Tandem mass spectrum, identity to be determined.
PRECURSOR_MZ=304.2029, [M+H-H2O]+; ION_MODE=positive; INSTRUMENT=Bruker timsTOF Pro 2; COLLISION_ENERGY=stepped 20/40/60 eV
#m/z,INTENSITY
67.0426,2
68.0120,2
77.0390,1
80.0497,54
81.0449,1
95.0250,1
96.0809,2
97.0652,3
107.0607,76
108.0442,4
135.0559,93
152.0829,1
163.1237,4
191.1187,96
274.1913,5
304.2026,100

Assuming [M+H-H2O]+, what neutral mass results? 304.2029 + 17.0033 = 321.2062 Da.
For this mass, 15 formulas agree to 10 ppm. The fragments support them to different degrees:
C17H27N3O3 +2.9 ppm, 99%
C12H28ClN7O +5.6 ppm, 72%
C11H28N7O2P +6.2 ppm, 45%
C10H24FN9O2 +7.7 ppm, 72%
Checked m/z 274.1913 again - fits C16H24N3O+ under C17H27N3O3, nothing fits under C12H28ClN7O.
Formula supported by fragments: C17H27N3O3, +2.9 ppm, RDBE 6.
Fragment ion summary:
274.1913 C16H24N3O+, loss of formaldehyde (CH2O)
191.1187 C11H15N2O+, loss of C6H11NO
135.0559 C7H7N2O+, loss of C10H19NO
107.0607 C6H7N2+, loss of C11H19NO2
80.0497 C5H6N+, loss of C12H20N2O2
Proposed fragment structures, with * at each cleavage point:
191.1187 *C(=O)c1cnn(C(C)CC)c1C1CC1
135.0559 *C(=O)c1cnn(*)c1C1CC1
107.0607 *c1cnn(*)c1C1CC1
Result: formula C17H27N3O3, SMILES CCC(C)n1ncc(C(=O)NCC2(O)CCOCC2)c1C1CC1
Other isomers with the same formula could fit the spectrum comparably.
